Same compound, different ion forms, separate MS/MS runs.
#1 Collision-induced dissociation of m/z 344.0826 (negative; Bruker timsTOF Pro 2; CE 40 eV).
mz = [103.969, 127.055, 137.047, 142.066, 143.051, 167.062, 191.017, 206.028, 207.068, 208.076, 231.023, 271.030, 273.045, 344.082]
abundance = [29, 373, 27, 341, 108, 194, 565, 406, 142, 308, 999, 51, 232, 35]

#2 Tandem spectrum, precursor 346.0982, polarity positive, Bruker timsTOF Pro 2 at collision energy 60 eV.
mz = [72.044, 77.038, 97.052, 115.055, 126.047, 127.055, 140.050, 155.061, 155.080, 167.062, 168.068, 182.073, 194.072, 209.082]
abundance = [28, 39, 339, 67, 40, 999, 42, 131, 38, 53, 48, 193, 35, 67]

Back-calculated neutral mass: 345.0899 from 344.0826 as [M-H]-; 345.0909 from 346.0982 as [M+H]+.
Q: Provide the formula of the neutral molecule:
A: C15H15N5O3S
Q: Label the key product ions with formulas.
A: from the [M+H]+ precursor, 127.055 C10H7+; 126.047 C10H6+; 97.052 C3H5N4+; 77.038 C6H5+
Q: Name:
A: N-methyl-2-[3-(naphthalene-2-sulfonamido)-1H-1,2,4-triazol-1-yl]acetamide
Q: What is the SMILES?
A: CNC(=O)Cn1cnc(NS(=O)(=O)c2ccc3ccccc3c2)n1
